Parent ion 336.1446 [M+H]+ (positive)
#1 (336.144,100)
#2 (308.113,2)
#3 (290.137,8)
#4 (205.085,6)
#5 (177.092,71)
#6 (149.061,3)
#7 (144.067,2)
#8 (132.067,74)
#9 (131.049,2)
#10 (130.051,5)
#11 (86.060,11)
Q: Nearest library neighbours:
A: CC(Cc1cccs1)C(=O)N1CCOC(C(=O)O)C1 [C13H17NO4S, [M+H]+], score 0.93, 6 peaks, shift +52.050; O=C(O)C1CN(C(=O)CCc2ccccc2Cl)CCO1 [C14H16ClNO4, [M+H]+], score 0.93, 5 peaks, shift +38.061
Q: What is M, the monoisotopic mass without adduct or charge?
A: 335.1369
Q: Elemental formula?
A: C17H21NO6
Q: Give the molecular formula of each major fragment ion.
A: 177.092 C11H13O2+, 132.067 C5H10NO3+, 86.060 C4H8NO+
Q: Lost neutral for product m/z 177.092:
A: C6H9NO4
Q: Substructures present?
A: carboxylic acid; amide; benzene ring; morpholine
Q: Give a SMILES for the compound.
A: CCOc1cccc2c1OCC(C(=O)N1CCOC(C(=O)O)C1)C2
Q: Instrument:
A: Bruker timsTOF Pro 2
Q: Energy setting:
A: 20 eV
Q: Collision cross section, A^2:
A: 178.5
